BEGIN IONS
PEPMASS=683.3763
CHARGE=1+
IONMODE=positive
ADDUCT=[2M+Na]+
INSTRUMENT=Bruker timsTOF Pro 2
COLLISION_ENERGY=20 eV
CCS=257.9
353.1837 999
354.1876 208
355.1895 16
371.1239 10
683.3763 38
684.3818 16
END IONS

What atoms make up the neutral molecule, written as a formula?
C19H26N2O3
Annotated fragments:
353.1837 C19H26N2NaO3+
